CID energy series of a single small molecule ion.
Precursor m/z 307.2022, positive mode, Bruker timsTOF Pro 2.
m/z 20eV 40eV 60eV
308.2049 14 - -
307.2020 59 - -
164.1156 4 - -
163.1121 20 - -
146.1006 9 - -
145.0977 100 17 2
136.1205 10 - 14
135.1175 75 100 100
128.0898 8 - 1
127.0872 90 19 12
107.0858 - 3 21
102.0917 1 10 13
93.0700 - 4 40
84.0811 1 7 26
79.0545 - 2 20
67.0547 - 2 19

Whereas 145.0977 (C6H13N2O2+) is the most intense fragment under gentle conditions, 135.1175 (C10H15+) prevails under harsh ones.
Q: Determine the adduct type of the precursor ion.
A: [M+H]+
Q: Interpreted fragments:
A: 163.1121 C11H15O+; 145.0977 C6H13N2O2+; 135.1175 C10H15+; 127.0872 C6H11N2O+; 107.0858 C8H11+; 102.0917 C5H12NO+; 93.0700 C7H9+; 84.0811 C5H10N+
Q: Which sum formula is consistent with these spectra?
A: C17H26N2O3
Q: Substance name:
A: (1-carbamoylpyrrolidin-2-yl)methyl adamantane-2-carboxylate
Q: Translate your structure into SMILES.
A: NC(=O)N1CCCC1COC(=O)C1C2CC3CC(C2)CC1C3
